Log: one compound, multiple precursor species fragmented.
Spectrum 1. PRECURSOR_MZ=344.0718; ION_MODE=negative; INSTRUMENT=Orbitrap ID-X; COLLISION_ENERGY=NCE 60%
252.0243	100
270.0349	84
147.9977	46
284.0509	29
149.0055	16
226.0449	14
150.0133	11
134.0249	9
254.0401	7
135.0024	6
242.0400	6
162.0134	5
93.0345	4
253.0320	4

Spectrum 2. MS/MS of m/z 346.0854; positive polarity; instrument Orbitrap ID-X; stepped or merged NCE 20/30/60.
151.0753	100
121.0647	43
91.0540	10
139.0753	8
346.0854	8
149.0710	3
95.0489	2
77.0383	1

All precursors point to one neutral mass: 345.0791 from 344.0718 as [M-H]-, 345.0781 from 346.0854 as [M+H]+.
{"formula": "C16H15N3O4S", "fragments": "from the [M-H]- precursor, 284.0509 C14H10N3O2S-, 270.0349 C13H8N3O2S-, 252.0243 C13H6N3OS-, 149.0055 C6H3N3S-, 147.9977 C6H2N3S-", "smiles": "OC(=O)c1csc2c(NCc3ccc(OC)cc3OC)ncnc12"}
